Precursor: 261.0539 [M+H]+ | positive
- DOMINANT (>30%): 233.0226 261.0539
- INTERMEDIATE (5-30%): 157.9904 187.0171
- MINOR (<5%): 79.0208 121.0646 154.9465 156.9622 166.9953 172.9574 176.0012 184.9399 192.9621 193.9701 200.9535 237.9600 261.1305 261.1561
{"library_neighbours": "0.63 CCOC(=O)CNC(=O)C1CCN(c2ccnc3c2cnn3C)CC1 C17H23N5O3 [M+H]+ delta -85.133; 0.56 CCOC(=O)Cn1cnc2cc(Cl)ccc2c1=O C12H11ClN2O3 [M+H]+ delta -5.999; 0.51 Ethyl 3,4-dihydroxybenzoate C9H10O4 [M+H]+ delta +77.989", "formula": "C9H12N2O5S", "fragments": "233.0226 C7H9N2O5S+, 187.0171 C6H7N2O3S+, 157.9904 C5H4NO3S+", "groups": "carboxylic acid; sulfonamide; pyridine", "smiles": "c1cc(OCC)ncc1S(=O)(=O)NCC(=O)O", "instrument": "Orbitrap ID-X", "collision_energy": "NCE 20%"}
